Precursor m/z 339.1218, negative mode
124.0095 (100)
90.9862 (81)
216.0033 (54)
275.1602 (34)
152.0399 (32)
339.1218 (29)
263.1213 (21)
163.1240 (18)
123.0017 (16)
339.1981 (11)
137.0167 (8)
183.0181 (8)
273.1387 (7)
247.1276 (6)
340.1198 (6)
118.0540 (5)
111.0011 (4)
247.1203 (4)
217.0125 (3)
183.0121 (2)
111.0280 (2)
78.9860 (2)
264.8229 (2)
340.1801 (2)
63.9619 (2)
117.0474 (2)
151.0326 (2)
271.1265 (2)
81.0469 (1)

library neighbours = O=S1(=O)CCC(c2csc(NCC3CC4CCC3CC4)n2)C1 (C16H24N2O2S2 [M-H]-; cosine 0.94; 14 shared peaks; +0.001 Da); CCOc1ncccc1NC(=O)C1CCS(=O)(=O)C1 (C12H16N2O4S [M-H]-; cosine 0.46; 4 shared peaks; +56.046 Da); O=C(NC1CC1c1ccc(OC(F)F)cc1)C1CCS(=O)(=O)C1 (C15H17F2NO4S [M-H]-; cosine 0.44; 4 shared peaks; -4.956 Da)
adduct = [M-H]-
formula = C16H24N2O2S2
smiles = O=S1(=O)CCC(c2csc(NCC3CCC4(CC3)CC4)n2)C1
instrument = Bruker timsTOF Pro 2
collision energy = 40 eV
ccs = 190.2
